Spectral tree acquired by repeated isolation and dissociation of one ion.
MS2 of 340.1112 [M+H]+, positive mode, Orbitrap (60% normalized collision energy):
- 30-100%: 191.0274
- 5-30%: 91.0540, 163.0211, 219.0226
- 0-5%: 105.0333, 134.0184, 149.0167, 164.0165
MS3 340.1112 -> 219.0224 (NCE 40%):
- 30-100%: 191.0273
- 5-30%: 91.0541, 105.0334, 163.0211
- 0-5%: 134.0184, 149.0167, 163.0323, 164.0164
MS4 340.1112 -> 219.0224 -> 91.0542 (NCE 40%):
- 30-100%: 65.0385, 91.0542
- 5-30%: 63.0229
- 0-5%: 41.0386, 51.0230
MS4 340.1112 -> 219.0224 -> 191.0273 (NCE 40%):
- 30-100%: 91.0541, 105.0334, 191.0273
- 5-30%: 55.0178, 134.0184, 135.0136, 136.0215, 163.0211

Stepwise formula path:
C18H18N3O2S+ -(C8H11N)-> C10H7N2O2S+ -(C3N2O2S)-> C7H7+
C18H18N3O2S+ -(C8H11N)-> C10H7N2O2S+ -(CO)-> C9H7N2OS+
Question: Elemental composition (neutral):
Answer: C18H17N3O2S
Question: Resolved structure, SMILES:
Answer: Cc1cc(C)cc(NC(=O)CSc2ccc(-c3ccco3)nn2)c1
